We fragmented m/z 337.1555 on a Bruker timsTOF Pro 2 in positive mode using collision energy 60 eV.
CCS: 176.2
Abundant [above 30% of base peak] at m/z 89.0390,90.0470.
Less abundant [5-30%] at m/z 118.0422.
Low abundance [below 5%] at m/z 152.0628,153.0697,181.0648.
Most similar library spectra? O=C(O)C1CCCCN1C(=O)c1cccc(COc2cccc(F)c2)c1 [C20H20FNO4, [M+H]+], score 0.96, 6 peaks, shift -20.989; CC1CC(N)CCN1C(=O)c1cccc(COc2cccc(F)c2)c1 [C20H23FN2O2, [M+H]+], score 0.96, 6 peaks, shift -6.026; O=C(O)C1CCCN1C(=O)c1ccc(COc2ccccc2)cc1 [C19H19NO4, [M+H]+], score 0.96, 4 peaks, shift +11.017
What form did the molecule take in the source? [M+H]+
Empirical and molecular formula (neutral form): C20H20N2O3
Annotate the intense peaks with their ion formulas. 118.0422 C8H6O+; 90.0470 C7H6+; 89.0390 C7H5+
Substructures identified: amide, alcohol, nitrile, benzene ring, piperidine
Top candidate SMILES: N#Cc1cccc(OCc2cccc(C(=O)N3CCCC(O)C3)c2)c1
